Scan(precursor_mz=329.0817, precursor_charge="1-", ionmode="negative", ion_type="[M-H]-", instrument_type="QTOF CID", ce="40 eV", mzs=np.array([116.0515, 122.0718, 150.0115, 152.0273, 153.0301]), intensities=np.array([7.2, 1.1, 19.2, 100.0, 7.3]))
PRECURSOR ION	C16H14ClN4O2-
FORMULA	C16H15ClN4O2
SMILES	CCc1ncc(NC(=O)C(=O)N2CCc3cc(Cl)ccc32)cn1
